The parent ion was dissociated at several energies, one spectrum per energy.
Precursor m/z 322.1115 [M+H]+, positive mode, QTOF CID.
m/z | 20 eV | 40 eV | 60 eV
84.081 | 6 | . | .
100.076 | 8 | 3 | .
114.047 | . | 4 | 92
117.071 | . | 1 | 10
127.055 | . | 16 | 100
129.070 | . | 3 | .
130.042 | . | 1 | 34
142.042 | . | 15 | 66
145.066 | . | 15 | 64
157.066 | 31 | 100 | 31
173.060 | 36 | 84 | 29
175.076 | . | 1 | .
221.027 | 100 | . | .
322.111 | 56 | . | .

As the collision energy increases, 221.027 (C11H9O3S+) gives way to 127.055 (C10H7+) as the dominant ion.
{"fragments": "221.027 C11H9O3S+, 157.066 C11H9O+, 145.066 C10H9O+, 142.042 C10H6O+, 127.055 C10H7+, 114.047 C9H6+", "formula": "C16H19NO4S", "smiles": "COc1ccc(S(=O)(=O)N2CCC(CO)C2)c2ccccc12"}
